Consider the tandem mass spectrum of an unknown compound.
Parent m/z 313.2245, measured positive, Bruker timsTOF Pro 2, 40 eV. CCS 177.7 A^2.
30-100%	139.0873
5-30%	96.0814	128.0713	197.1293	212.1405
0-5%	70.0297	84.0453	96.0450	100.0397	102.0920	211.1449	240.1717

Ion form [M+H]+; neutral M computed as 313.2245 - 1.0073 = 312.2172.
The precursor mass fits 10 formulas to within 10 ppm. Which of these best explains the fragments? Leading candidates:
C12H29FN4O4 -0.2 ppm, 78%
C15H28N4O3 +3.5 ppm, 100%
C10H29ClN8O +6.2 ppm, 15%
C20H28N2O -9.4 ppm, 71%
Fragment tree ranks C15H28N4O3 first (+3.5 ppm, RDBE 4).
Reading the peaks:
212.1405 C10H18N3O2+, loss of C5H11NO
197.1293 C10H17N2O2+, loss of C5H12N2O
139.0873 C7H11N2O+, loss of C8H18N2O2
128.0713 C6H10NO2+, loss of C9H19N3O
96.0814 C6H10N+, loss of C9H19N3O3
84.0453 C4H6NO+, loss of C11H23N3O2
Fragment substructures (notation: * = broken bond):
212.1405 *C(=O)NC1CCN(CC(=O)N(C)C)CC1
128.0713 *C(=O)N1CCCOCC1
96.0814 *CN1CCC(*)CC1
84.0453 *CC(=O)N(C)C
Hence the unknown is CN(C)C(=O)CN1CCC(NC(=O)N2CCCOCC2)CC1, corresponding to C15H28N4O3.
